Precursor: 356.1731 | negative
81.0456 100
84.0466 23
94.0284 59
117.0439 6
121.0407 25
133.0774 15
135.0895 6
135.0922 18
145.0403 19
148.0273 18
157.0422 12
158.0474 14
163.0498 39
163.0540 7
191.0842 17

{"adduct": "[M-H]-", "neutral_mass": "357.1801", "candidate_formulas": "C17H31Cl2F2N (+0.6 ppm), C18H23N5O3 (+0.8 ppm), C16H20FN9 (-6.1 ppm), C13H21F2N9O (-9.3 ppm); 45 CHNOPSFCl formulas within 10 ppm", "formula": "C18H23N5O3", "fragments": "163.0498 C8H7N2O2-, 94.0284 C5H4NO-, 81.0456 C4H5N2-", "groups": "amide; lactam; methoxy; pyridine; pyrazole", "smiles": "COc1cccc(CNC(=O)C2CCC(=O)N(C)C2c2ccnn2C)n1", "instrument": "Bruker timsTOF Pro 2", "collision_energy": "60 eV", "ccs": "189.6"}
